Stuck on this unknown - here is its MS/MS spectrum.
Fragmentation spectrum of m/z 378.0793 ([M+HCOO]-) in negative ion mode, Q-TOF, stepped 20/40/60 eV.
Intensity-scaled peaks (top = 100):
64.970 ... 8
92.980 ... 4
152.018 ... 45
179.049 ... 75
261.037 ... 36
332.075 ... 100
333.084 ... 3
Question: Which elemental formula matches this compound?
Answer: C12H19N3O4S2
Question: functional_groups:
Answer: amide; sulfonamide; thiophene
Question: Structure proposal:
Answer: CC(=O)NCc1ccc(S(=O)(=O)N(C)CC(=O)N(C)C)s1
Question: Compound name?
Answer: N,N-dimethyl-2-[N-methyl-5-(acetamidomethyl)thiophene-2-sulfonamido]acetamide
